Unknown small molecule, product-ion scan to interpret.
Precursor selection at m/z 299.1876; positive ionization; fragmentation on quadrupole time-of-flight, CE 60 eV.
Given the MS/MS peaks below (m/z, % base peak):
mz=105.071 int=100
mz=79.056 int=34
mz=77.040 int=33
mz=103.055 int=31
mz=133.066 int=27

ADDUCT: [M+H]+
FORMULA: C17H22N4O
SMILES: Cc1ccc(C(=O)N2CCCC(c3nncn3C)C2)c(C)c1
NAME: 1-(2,4-dimethylbenzoyl)-3-(4-methyl-4H-1,2,4-triazol-3-yl)piperidine
